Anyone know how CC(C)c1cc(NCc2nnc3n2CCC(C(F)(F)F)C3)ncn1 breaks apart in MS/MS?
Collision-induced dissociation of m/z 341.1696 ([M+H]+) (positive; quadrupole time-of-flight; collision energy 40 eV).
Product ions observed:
30-100% at m/z 150.103 [C8H12N3+].
5-30% at m/z 135.080	192.075 [C7H9F3N3+]	204.075 [C8H9F3N3+].
0-5% at m/z 134.072 [C7H8N3+]	138.103 [C7H12N3+]	341.171 [C15H20F3N6+].
Collision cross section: 185.7
